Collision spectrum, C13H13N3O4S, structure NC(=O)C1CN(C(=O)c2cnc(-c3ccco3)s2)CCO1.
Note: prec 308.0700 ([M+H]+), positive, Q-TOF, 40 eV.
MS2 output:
**> 30 %** 177.9967 [C8H4NO2S+] / 150.0016 [C7H4NOS+]
**5–30 %** 86.0615 [C4H8NO+]
**≤ 5 %** 122.0069 [C6H4NS+]
